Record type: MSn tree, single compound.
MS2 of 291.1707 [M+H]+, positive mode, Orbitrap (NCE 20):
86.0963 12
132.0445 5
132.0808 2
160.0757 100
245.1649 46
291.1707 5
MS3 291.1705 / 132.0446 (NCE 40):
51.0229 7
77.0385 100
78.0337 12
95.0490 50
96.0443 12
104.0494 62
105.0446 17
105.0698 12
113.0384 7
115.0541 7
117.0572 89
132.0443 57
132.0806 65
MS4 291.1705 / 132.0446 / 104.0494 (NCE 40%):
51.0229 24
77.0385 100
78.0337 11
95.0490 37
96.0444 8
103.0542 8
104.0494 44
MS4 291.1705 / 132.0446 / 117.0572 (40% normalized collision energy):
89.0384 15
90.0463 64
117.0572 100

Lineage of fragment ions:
C16H23N2O3+, minus C8H17NO2 gives C8H6NO+, minus CO gives C7H6N+
{"formula": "C16H22N2O3", "smiles": "CCC(C)C(NC(=O)N1CCCc2ccccc21)C(=O)O"}
